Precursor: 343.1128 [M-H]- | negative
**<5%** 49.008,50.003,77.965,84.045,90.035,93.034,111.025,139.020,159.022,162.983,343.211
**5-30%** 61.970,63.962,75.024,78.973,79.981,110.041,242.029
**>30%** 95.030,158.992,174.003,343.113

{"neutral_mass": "344.1206", "candidate_formulas": "C15H21FN2O4S (-1.5 ppm), C15H27ClF2S2 (-2.9 ppm), C23H17FO2 (-3.4 ppm), C15H19ClF2N4O (-4.3 ppm), C12H22F2N2O5S (-4.9 ppm); 41 CHNOPSFCl formulas within 5 ppm", "formula": "C15H21FN2O4S", "fragments": "174.003 C6H5FNO2S-; 158.992 C6H4FO2S-; 95.030 C6H4F-; 75.024 C6H3-; 63.962 O2S-", "smiles": "CC1CN(C(=O)CCCNS(=O)(=O)c2ccc(F)cc2)CCO1", "instrument": "Orbitrap ID-X, MSn scans merged into one pseudo-MS2", "collision_energy": "stepped or merged NCE 20/30/40/60"}
